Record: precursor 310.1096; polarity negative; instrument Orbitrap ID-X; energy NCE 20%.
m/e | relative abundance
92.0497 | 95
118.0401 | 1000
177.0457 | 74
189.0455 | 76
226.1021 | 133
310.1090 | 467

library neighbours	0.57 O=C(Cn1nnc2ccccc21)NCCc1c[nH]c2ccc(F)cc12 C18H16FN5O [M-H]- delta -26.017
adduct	[M-H]-
formula	C16H14FN5O
fragments	118.0401 C6H4N3-
smiles	CC(=NNC(=O)Cn1nc2ccccc2n1)c1ccc(F)cc1
